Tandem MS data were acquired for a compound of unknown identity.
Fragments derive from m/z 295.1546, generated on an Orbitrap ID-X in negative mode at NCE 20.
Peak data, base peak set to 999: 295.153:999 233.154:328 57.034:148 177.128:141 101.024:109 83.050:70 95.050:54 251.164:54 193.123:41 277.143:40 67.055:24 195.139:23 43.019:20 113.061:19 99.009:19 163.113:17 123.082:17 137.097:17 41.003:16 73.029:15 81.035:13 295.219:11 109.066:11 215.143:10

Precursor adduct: [M-H]-
What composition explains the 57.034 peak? C3H5O-
Which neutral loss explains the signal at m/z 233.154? CH2O3
What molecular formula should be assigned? C16H24O5
Note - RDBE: 5
Assign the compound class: Fatty acids and conjugates
Which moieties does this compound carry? carboxylic acid, ketone, alcohol
Predicted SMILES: CC(=O)CCCC=CC1CC(O)CC1C(O)C=CC(=O)O
